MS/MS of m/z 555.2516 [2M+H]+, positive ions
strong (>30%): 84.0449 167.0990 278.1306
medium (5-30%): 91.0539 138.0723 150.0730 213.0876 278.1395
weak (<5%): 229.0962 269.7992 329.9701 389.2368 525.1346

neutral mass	277.1227
formula	C14H16FN3O2
precursor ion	C28H33F2N6O4+
fragments	91.0539 C7H7+, 84.0449 C4H6NO+
diagnostic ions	91.0539 = benzyl/tropylium
groups	amide; lactam; secondary amine; benzene ring; aryl fluoride
smiles	O=C1CCC(C(=O)Nc2ccc3c(c2F)CCNC3)N1
name	N-(5-fluoro-1,2,3,4-tetrahydroisoquinolin-6-yl)-5-oxopyrrolidine-2-carboxamide
instrument	Bruker timsTOF Pro 2
collision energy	60 eV
ccs	224.8
